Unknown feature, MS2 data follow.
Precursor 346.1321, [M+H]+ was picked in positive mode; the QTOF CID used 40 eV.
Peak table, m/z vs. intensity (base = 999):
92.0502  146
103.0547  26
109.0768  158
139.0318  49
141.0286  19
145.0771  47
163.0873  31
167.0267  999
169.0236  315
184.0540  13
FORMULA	C18H20ClN3O2
SMILES	Cc1cc(Cl)c(C(=O)NCCC(=O)NCc2ccccn2)cc1C
